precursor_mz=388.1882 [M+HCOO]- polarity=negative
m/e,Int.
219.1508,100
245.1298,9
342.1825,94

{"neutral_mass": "343.1896", "formula": "C19H25N3O3", "smiles": "Cc1ccccc1C(C)(C)CNC(=O)CNC(=O)NCc1ccco1", "instrument": "Bruker timsTOF Pro 2", "collision_energy": "20 eV", "ccs": "194.8"}
